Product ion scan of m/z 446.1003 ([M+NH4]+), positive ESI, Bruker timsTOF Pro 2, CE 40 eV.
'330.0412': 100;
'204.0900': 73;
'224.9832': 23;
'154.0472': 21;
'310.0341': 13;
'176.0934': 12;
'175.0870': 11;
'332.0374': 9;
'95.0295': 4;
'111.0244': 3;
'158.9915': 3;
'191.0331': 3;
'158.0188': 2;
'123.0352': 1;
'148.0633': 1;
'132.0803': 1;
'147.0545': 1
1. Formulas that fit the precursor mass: C14H27Cl2FO5S2 (+0.9 ppm), C18H15F3N2O5S (+2.6 ppm), C18H10F2N6O5 (-3.7 ppm), C16H15F2N4O6P (-7.6 ppm), C20H12N8S2 (+9.0 ppm); 322 CHNOPSFCl formulas within 10 ppm
2. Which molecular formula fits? C18H15F3N2O5S
3. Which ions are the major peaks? 330.0412 C14H11F3NO3S+, 310.0341 C14H10F2NO3S+, 224.9832 C7H4F3O3S+, 175.0870 C10H11N2O+
4. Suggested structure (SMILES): O=C1CCC(=O)N1Cc1ccc(NS(=O)(=O)c2ccccc2OC(F)(F)F)cc1
